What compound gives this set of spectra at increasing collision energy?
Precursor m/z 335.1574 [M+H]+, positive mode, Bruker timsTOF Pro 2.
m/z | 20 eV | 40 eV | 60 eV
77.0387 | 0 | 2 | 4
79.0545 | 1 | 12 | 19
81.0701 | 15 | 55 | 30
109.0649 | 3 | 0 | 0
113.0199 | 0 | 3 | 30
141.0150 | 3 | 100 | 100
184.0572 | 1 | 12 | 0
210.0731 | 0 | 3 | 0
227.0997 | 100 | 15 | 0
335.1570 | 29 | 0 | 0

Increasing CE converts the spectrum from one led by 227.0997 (C11H13F2N2O+) to one led by 141.0150 (C7H3F2O+).
{"fragments": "227.0997 C11H13F2N2O+; 184.0572 C9H8F2NO+; 141.0150 C7H3F2O+; 113.0199 C6H3F2+; 81.0701 C6H9+; 79.0545 C6H7+", "formula": "C18H20F2N2O2", "name": "1-(cyclohex-3-ene-1-carbonyl)-4-(2,4-difluorobenzoyl)piperazine", "smiles": "O=C(c1ccc(F)cc1F)N1CCN(C(=O)C2CC=CCC2)CC1"}
